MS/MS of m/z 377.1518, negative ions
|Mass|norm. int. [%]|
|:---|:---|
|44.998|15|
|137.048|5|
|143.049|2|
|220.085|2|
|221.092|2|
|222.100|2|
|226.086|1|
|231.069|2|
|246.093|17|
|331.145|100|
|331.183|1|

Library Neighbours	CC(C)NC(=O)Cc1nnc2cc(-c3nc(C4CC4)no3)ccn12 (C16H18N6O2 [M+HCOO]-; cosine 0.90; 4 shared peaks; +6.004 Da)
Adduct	[M+HCOO]-
Neutral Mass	332.1536
Candidate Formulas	C18H21FN2O3 (-0.1 ppm), C10H25FN4O5S (+1.9 ppm), C12H27Cl2FN4O (-3.0 ppm), C12H22FN6O2P (+3.0 ppm); 24 CHNOPSFCl formulas within 5 ppm
Formula	C18H21FN2O3
Fragments	331.145 C18H20FN2O3-; 137.048 C7H7NO2-
Groups	amide, benzene ring, pyridine, aryl fluoride
Smiles	Cc1cc(=O)c(OCc2ccccc2F)cn1CC(=O)NC(C)C
Instrument	Orbitrap ID-X
Collision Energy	NCE 20%
